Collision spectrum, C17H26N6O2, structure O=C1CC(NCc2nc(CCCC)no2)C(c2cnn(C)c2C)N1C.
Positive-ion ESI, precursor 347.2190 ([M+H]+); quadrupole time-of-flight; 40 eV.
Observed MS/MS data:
- +++ (>30%): 109.077 [C6H9N2+] / 125.071 [C6H9N2O+] / 133.077 [C8H9N2+] / 148.088 [C8H10N3+] / 162.103 [C9H12N3+] / 190.098 [C10H12N3O+]
- ++ (5-30%): 96.045 [C5H6NO+] / 121.077 [C7H9N2+] / 123.092 [C7H11N2+] / 135.093 [C8H11N2+] / 147.093 [C9H11N2+] / 150.103 [C8H12N3+] / 160.088 [C9H10N3+] / 161.071 [C9H9N2O+] / 162.079 / 164.119 [C9H14N3+] / 177.090 / 178.098 [C9H12N3O+] / 188.083 [C10H10N3O+] / 260.115 [C12H14N5O2+]
